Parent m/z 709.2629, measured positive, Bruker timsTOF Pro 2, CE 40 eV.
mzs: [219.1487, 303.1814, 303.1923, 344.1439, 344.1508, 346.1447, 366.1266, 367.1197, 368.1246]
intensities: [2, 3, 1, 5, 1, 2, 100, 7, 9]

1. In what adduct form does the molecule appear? [2M+Na]+
2. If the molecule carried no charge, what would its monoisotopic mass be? 343.1366
3. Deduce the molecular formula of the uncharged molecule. C15H22FN3O3S
4. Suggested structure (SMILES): CNC(=O)CN1CCCN(S(=O)(=O)c2cc(C)cc(F)c2)CC1
5. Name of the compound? 2-[4-(3-fluoro-5-methylbenzenesulfonyl)-1,4-diazepan-1-yl]-N-methylacetamide
